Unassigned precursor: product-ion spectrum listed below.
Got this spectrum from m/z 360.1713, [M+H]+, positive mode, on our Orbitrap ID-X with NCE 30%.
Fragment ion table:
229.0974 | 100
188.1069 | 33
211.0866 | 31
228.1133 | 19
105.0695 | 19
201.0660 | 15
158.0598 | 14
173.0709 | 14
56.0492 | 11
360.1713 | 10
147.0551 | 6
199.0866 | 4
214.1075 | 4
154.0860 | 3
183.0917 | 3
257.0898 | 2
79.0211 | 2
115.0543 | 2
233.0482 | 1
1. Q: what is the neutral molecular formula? C22H21N3O2
2. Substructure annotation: amide, benzene ring
3. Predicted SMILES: c1ccc(CC(=O)N2CC(n3nc(-c4ccccc4)ccc3=O)C2)c(C)c1
